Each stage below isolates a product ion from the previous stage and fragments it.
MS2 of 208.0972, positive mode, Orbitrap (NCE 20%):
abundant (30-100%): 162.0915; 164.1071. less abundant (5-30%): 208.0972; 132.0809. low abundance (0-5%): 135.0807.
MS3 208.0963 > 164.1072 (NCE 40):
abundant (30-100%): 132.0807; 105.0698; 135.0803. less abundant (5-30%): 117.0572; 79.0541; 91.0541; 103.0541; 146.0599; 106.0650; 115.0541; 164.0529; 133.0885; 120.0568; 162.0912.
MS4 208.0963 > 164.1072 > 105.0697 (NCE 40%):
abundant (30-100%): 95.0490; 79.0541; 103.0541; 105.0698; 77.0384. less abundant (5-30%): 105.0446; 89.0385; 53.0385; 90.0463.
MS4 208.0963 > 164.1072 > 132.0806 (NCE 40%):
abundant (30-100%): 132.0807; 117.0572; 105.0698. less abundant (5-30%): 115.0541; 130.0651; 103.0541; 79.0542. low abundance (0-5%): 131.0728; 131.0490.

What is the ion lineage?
C11H14NO3+ -(CO2)-> C10H14NO+ -(C2H5NO)-> C8H9+
C11H14NO3+ -(CO2)-> C10H14NO+ -(CH4O)-> C9H10N+
Q: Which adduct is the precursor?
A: [M+H]+
Q: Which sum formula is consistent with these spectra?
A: C11H13NO3
Q: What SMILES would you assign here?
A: COc1cccc2c1CCNC2C(=O)O
